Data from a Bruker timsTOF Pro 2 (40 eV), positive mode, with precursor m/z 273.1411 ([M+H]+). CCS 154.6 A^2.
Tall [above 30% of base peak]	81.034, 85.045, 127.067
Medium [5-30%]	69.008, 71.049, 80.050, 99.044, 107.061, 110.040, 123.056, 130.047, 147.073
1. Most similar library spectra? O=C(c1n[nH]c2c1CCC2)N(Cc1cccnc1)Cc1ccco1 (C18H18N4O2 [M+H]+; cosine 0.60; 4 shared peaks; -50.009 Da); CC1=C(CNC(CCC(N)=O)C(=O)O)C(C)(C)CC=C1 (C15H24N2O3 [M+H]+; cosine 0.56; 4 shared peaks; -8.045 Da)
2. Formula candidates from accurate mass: C13H18F2N2O2 (+0.7 ppm), C15H22ClFO (-1.8 ppm), C16H20N2S (-3.3 ppm), C12H23ClF2O2 (-6.0 ppm); 18 CHNOPSFCl formulas within 10 ppm
3. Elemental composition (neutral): C13H18F2N2O2
4. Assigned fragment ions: 127.067 C6H8FN2+, 85.045 C5H6F+, 81.034 C5H5O+
5. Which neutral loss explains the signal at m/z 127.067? C7H11FO2
6. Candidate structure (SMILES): C1C(OCC)CC1c1nc(C2CCC(F)(F)C2)no1
